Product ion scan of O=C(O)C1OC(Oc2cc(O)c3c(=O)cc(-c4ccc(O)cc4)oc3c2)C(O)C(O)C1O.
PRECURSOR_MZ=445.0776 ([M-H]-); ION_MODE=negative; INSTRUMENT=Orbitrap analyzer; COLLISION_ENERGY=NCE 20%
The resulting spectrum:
strong (>30%): 269.0442 [C15H9O5-] 113.0239 [C5H5O3-]
medium (5-30%): 445.0761 [C21H17O11-] 175.0241 [C6H7O6-] 85.0290 [C4H5O2-]
weak (<5%): 103.0032 [C3H3O4-] 99.0082 [C4H3O3-] 59.0134 [C2H3O2-]
